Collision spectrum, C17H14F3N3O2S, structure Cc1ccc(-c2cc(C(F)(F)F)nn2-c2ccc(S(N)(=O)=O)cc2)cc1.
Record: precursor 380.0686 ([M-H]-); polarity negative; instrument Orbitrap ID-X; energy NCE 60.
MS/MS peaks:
-----
61.9703 = 9
68.9954 = 100
77.9652 = 13
79.9809 = 17
130.0533 = 7
139.0298 = 12
159.0359 = 20
179.0421 = 8
225.0637 = 14
247.1109 = 10
249.0826 = 6
276.0936 = 15
-----
